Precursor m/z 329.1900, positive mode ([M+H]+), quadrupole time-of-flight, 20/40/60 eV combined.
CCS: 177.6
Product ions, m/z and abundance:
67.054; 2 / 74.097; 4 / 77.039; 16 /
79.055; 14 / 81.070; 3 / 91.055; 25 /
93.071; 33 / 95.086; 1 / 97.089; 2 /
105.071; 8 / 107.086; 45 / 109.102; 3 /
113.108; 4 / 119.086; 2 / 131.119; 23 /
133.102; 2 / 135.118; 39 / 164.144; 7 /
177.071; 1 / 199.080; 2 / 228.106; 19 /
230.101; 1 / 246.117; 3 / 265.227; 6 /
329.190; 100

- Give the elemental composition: C16H28N2O3S
- Which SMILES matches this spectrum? S1(=O)(=O)CC23CCC(CC2N1CC(=O)NCC(C)C)C3(C)C
